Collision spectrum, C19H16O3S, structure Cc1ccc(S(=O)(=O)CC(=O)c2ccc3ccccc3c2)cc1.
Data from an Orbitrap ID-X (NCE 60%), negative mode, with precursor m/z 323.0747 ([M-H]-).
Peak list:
1) m=107.0496 h=100
2) m=195.0112 h=47 (C9H7O3S-)
3) m=169.0652 h=23 (C12H9O-)
4) m=155.0163 h=22 (C7H7O2S-)
5) m=63.9619 h=18 (O2S-)
